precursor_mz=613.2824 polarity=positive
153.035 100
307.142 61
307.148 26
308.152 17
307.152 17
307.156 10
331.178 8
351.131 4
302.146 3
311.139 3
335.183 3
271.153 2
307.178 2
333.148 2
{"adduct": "[2M+H]+", "formula": "C16H19FN2O3", "rdbe": "8", "instrument": "Bruker timsTOF Pro 2", "collision_energy": "stepped 20/40/60 eV"}
